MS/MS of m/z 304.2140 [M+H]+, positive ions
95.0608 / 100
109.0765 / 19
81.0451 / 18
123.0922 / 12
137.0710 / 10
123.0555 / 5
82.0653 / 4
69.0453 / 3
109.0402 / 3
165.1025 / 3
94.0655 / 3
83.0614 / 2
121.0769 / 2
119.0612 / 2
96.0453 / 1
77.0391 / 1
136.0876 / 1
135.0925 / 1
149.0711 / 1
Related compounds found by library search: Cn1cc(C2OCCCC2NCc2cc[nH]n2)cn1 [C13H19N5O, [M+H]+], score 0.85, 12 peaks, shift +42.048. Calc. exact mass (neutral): 303.2059. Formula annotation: C16H25N5O. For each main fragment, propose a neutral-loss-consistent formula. 137.0710 C7H9N2O+, 123.0922 C7H11N2+, 123.0555 C6H7N2O+, 109.0765 C6H9N2+, 95.0608 C5H7N2+, 82.0653 C5H8N+, 81.0451 C4H5N2+, 69.0453 C3H5N2+. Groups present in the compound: secondary amine; pyrazole. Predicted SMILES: CC(CCn1cccn1)NC1CCCOC1c1cnn(C)c1. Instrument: Bruker timsTOF Pro 2. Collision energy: 60 eV. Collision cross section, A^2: 169.7.
